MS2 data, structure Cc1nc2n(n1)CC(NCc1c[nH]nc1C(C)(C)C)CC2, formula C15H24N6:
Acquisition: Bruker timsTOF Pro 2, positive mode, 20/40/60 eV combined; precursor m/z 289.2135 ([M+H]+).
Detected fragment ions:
80.050[2] 83.060[4] 95.061[16] 98.071[3] 109.077[2] 110.071[10] 121.076[9] 122.084[71] 136.087[17] 137.108[100] 153.114[75] 165.115[3] 289.214[32]
CCS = 168.1
